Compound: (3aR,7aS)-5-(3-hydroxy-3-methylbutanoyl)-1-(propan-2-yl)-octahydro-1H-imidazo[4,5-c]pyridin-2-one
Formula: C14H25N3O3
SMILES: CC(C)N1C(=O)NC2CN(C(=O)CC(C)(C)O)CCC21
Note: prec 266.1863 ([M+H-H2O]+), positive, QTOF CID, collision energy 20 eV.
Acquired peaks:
medium, 5 to 30%: 83.0496 [C5H7O+], 98.0972 [C6H12N+], 125.0715 [C6H9N2O+], 126.0922 [C7H12NO+], 142.0982 [C6H12N3O+], 210.1238 [C10H16N3O2+], 266.1862 [C14H24N3O2+] | strong, over 30%: 168.0773 [C7H10N3O2+], 184.1452 [C9H18N3O+]
Ion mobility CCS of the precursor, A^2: 158.7
